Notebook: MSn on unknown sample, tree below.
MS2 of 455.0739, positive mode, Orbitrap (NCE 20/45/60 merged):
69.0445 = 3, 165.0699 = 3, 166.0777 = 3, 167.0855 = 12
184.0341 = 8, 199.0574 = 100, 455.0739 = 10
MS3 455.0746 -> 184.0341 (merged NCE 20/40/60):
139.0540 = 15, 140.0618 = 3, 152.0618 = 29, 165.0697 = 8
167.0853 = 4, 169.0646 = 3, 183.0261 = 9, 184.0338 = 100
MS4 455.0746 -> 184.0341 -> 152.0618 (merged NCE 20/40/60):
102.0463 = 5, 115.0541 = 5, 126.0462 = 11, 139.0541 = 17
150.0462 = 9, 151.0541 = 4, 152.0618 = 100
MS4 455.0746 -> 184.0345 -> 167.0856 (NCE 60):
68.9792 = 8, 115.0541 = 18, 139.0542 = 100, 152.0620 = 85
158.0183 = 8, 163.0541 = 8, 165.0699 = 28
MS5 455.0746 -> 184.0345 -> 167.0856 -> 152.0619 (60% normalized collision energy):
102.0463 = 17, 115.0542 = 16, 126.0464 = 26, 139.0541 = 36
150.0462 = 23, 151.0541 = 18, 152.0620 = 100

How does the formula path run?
C24H21Cl2N2OS+ -(C12H13Cl2N2O)-> C12H8S+ -(S)-> C12H8+
1. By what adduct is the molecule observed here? [M+H]+
2. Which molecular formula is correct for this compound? C24H20Cl2N2OS
3. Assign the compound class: Organosulfur compounds > Thioethers > Aryl thioethers
4. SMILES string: c1(C(Cn2ccnc2)OCc2ccc(Sc3ccccc3)cc2)ccc(Cl)cc1Cl
5. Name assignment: Fenticonazole
